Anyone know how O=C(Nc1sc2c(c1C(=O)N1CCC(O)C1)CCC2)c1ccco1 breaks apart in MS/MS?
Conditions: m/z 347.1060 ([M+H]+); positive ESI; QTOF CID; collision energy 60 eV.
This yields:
mz,intensity,formula
70.066,4,C4H8N+
77.039,2,
88.076,10,C4H10NO+
89.039,4,
95.013,100,C5H3O2+
192.012,10,C9H6NO2S+
